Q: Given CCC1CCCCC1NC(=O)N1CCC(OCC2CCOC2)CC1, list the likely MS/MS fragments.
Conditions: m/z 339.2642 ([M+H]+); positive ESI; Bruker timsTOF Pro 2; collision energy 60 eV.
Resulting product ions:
strong, over 30%: 84.082 [C5H10N+] | medium, 5 to 30%: 83.050 [C5H7O+]; 82.066 [C5H8N+] | weak, up to 5%: 110.061 [C6H8NO+]; 69.071 [C5H9+]; 112.076 [C6H10NO+]
